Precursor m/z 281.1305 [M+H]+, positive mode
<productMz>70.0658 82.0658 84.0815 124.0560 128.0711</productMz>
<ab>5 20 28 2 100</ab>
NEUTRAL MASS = 280.1223
FORMULA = C14H17FN2O3
PRECURSOR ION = C14H18FN2O3+
DIAGNOSTIC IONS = 70.0658 = pyrrolinium (proline/pyrrolidine immonium)
SMILES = COC(=O)N1CCCC1C(=O)Nc1ccc(F)cc1C
INSTRUMENT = Bruker timsTOF Pro 2
COLLISION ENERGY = 40 eV
CCS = 162.9
